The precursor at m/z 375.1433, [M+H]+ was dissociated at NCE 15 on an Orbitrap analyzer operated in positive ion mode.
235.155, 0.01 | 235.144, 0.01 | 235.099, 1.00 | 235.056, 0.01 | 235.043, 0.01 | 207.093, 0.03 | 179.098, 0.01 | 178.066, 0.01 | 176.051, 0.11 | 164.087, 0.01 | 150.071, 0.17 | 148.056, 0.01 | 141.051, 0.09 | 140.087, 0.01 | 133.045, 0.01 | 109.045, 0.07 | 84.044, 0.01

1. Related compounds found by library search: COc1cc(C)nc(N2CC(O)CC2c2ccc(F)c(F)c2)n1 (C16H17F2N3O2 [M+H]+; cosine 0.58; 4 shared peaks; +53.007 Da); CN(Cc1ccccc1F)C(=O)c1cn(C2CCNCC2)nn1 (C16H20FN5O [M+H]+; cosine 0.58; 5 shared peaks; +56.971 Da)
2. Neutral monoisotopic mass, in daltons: 374.1354
3. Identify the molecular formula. C19H17F3N4O
4. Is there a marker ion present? 109.045 = fluorobenzyl
5. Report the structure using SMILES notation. CC(c1ccc(F)c(F)c1)N(C)C(=O)c1cn(Cc2cccc(F)c2)nn1
